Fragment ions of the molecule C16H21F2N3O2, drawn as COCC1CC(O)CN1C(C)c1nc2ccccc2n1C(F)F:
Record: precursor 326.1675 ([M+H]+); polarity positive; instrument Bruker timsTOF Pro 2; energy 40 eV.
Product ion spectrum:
82.066(24)
98.097(26)
108.082(60)
126.092(69)
158.118(999)
CCS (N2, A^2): 170.6
